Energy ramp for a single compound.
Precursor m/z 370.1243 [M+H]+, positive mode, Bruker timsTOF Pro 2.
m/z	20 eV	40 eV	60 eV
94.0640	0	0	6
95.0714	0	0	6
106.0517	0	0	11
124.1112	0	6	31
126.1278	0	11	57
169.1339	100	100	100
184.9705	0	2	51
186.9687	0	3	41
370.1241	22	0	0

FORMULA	C15H24BrN5O
NAME	3-[1-(5-bromopyrimidin-2-yl)ethyl]-1-[(1-methylazepan-3-yl)methyl]urea
SMILES	CC(NC(=O)NCC1CCCCN(C)C1)c1ncc(Br)cn1
